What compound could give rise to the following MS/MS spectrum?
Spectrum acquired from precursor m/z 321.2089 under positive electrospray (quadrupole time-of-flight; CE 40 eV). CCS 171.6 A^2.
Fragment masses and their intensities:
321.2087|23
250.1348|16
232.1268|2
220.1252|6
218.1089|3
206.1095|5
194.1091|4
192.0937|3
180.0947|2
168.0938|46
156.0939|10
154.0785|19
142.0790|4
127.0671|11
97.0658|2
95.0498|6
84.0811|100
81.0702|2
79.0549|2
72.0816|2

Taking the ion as [M+H]+, the neutral mass is 321.2089 - 1.0073 = 320.2016 Da.
Within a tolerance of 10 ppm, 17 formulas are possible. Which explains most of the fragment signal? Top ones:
C17H25FN4O +1.2 ppm, 100%
C14H26F2N4O2 -2.4 ppm, 91%
C16H30ClFN2O -4.5 ppm, 87%
C20H24N4 +4.8 ppm, 95%
C10H22F2N10 +6.0 ppm, 95%
Note: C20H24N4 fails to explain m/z 127.0671, but C17H25FN4O accounts for it as C6H8FN2+.
Top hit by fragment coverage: C17H25FN4O [+1.2 ppm, RDBE 7]
Assigned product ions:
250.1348 C13H17FN3O+, loss of pyrrolidine (C4H9N)
220.1252 C12H15FN3+, loss of C5H11NO
168.0938 C8H11FN3+, loss of C9H15NO
156.0939 C7H11FN3+, loss of C10H15NO
154.0785 C7H9FN3+, loss of C10H17NO
127.0671 C6H8FN2+, loss of C11H18N2O
84.0811 C5H10N+, loss of C12H16FN3O
Solution: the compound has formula C17H25FN4O and SMILES CCc1ncnc(N2CC3COCC3(CN3CCCC3)C2)c1F.
This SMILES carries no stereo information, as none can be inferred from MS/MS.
